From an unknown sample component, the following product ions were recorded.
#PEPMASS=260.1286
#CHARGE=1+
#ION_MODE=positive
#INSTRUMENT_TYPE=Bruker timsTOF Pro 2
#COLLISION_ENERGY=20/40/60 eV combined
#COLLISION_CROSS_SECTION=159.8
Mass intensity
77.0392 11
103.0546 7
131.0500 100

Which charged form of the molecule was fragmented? [M+H]+. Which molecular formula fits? C15H17NO3. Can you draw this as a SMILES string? CN(Cc1cc2ccccc2o1)CC1CCOC1=O.
